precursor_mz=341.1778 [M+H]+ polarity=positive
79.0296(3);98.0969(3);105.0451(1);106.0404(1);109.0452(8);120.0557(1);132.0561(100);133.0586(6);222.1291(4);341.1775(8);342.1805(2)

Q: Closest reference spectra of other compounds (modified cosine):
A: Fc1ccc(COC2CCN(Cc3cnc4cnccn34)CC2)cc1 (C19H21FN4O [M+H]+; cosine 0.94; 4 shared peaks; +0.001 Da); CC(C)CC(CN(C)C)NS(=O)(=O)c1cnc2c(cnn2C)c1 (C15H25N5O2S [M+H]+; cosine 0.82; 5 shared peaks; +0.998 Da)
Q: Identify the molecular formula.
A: C19H21FN4O
Q: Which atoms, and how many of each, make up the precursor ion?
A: C19H22FN4O+
Q: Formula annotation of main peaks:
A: 222.1291 C13H17FNO+; 132.0561 C7H6N3+; 109.0452 C7H6F+
Q: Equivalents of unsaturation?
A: 11
Q: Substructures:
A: tertiary amine; benzene ring; piperidine; imidazole; aryl fluoride
Q: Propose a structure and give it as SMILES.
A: Fc1ccccc1COC1CCCN(Cc2cnc3cnccn23)C1
Q: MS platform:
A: Bruker timsTOF Pro 2
Q: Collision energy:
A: 20/40/60 eV combined
Q: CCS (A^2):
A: 178.0
